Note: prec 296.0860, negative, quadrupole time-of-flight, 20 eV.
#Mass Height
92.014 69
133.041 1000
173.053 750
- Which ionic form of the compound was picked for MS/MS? [M-H]-
- Write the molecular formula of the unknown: C13H13F2N3O3
- SMILES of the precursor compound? c1(OCC(F)F)cccc(NC(=O)NCc2ccco2)n1
